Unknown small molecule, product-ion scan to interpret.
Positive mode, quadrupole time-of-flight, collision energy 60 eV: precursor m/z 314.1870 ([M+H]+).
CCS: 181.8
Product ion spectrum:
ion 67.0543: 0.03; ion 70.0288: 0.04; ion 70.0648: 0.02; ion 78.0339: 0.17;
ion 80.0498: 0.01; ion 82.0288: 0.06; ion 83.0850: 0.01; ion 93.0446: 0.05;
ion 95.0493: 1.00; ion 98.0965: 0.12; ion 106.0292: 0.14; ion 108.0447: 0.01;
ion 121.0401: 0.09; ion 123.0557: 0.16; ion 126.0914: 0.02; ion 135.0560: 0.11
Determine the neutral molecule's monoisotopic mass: 313.1790. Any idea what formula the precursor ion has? C18H24N3O2+. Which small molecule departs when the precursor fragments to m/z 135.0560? C11H17NO. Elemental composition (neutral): C18H23N3O2. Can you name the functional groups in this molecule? amide, aniline nitrogen, pyridine, piperidine, furan. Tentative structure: Cc1occc1CNc1ccc(C(=O)N2CCCC(C)C2)cn1.
